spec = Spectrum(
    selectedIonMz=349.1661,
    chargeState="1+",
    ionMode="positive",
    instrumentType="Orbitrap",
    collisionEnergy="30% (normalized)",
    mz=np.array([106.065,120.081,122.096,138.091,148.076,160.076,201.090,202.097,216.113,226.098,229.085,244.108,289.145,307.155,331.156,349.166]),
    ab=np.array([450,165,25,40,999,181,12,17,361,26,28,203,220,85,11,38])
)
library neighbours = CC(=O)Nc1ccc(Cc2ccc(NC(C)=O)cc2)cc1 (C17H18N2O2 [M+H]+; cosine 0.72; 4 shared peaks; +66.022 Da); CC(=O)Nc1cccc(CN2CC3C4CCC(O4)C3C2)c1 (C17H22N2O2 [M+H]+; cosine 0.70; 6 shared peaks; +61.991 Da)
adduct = [M+H]+
candidate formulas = C20H20N4O2 (+0.6 ppm), C20H28OS2 (+1.9 ppm), C17H21FN4O3 (-2.7 ppm), C15H21ClN8 (+3.0 ppm), C18H25N2O3P (-4.2 ppm); 31 CHNOPSFCl formulas within 5 ppm
formula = C20H20N4O2
groups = lactam, aniline nitrogen, benzene ring
smiles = CN(C)c1cccc(-c2nc(C3CC(=O)N(c4ccccc4)C3)no2)c1
name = 4-{5-[3-(dimethylamino)phenyl]-1,2,4-oxadiazol-3-yl}-1-phenylpyrrolidin-2-one
